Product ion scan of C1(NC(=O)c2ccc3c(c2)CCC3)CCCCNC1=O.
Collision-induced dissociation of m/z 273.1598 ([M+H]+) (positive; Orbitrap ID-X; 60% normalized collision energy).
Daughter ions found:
145.0758:29[C9H9N2+] 145.0644:100[C10H9O+] 135.0801:42 117.0696:8[C9H9+] 115.0539:35[C9H7+] 97.0072:5[C8H+] 91.0539:12[C7H7+] 84.0804:3[C5H10N+]
